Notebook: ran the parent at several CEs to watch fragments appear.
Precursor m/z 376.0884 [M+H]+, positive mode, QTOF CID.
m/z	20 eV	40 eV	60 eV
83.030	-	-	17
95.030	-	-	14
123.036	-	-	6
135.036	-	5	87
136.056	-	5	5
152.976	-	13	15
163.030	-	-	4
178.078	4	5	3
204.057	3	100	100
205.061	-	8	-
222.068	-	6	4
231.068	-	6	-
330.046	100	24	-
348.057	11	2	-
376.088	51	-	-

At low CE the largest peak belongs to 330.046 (C14H9FN5O2S+); by high CE, 204.057 (C10H7FN3O+) is largest.
Formula	C16H14FN5O3S
Smiles	c1(C)nc(C(=O)Nc2nc(C(=O)OCC)cs2)nn1-c1ccc(F)cc1
Name	ethyl 2-[1-(4-fluorophenyl)-5-methyl-1H-1,2,4-triazole-3-amido]-1,3-thiazole-4-carboxylate
